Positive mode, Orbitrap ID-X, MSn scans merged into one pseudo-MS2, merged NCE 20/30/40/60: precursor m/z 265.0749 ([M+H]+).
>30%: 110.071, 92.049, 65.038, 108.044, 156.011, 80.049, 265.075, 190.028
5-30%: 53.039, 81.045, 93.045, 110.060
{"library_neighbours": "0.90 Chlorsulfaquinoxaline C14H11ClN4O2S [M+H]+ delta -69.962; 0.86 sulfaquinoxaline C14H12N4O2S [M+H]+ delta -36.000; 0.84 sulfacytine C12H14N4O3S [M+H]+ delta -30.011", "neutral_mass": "264.0681", "candidate_formulas": "C10H14ClFN2O3 (-0.3 ppm), C11H12N4O2S (-1.8 ppm), C12H18Cl2O2 (-2.9 ppm), C5H15Cl2FN6O (+3.0 ppm), C6H15F2N2O5P (-3.9 ppm); 18 CHNOPSFCl formulas within 5 ppm", "formula": "C11H12N4O2S", "smiles": "Cc1ccnc(NS(=O)(=O)c2ccc(N)cc2)n1", "name": "sulfamerazine"}
